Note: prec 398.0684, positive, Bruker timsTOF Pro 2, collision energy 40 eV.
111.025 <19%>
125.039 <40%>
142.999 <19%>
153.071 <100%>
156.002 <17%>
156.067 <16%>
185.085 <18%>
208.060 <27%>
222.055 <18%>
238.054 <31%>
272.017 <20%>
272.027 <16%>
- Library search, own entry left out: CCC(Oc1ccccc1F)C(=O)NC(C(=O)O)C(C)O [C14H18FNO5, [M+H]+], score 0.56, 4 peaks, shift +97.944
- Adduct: [M+Na]+
- Based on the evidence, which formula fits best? C18H15ClFN3O3
- Annotate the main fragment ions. 272.017 C11H8ClN3NaO2+; 153.071 C9H10FO+; 125.039 C7H6FO+; 111.025 C6H4FO+
- Degree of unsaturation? 12
- Functional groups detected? amide, benzene ring, aryl fluoride, aryl chloride
- Molecular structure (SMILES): CCC(Oc1ccccc1F)C(=O)Nc1nonc1-c1ccc(Cl)cc1
